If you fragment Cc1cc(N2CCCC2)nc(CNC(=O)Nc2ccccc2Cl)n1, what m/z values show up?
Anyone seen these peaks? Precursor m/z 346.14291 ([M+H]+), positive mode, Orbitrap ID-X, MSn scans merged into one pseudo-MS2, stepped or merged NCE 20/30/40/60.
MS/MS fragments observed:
strong [over 30%]: m/z 193.14467
medium [5 to 30%]: m/z 70.06500 219.12400 164.11813 107.06025 346.14223 66.03370 176.11821
weak [up to 5%]: m/z 81.04460 42.03381
